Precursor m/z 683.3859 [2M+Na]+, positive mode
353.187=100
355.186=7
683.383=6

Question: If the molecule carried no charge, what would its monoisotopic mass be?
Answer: 330.1977
Question: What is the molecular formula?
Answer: C16H30N2O3S
Question: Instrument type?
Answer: Bruker timsTOF Pro 2
Question: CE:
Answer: 20 eV
Question: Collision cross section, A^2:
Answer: 264.2
